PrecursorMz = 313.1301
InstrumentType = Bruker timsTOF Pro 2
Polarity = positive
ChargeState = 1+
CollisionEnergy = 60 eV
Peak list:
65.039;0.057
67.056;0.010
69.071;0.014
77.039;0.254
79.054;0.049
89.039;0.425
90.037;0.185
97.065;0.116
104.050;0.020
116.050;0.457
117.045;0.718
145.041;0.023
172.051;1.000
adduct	[M+H-NH3]+
formula	C16H19N5O3
precursor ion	C16H17N4O3+
fragments	172.051 C9H6N3O+; 97.065 C6H9O+; 79.054 C6H7+; 77.039 C6H5+; 65.039 C5H5+
rdbe	10
smiles	c1ccccc1-n1ncc(C(=O)NCC2(C(N)=O)CCOCC2)n1
name	N-[(4-carbamoyloxan-4-yl)methyl]-2-phenyl-2H-1,2,3-triazole-4-carboxamide
